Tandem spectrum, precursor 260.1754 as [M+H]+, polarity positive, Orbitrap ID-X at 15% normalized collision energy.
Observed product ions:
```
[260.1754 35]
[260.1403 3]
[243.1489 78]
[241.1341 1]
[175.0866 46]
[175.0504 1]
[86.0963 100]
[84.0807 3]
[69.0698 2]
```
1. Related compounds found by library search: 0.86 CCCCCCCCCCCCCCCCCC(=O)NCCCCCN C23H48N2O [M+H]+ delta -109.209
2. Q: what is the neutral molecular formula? C15H21N3O
3. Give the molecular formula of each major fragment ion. 243.1489 C15H19N2O+, 175.0866 C10H11N2O+, 86.0963 C5H12N+
4. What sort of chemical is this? Aminoquinolines and derivatives
5. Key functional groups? methoxy, primary amine, aniline nitrogen, benzene ring, pyridine
6. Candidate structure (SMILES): O(C)c1cc(NC(C)CCCN)c2ncccc2c1
7. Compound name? Primaquine
